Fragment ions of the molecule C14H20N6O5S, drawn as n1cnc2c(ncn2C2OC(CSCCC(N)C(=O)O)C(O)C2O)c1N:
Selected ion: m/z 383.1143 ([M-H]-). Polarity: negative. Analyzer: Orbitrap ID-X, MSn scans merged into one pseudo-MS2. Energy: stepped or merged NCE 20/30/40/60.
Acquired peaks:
65.0144 60
70.0298 28
74.9908 21
92.0254 102
107.0363 310
134.0469 999
188.0379 20
383.1132 107
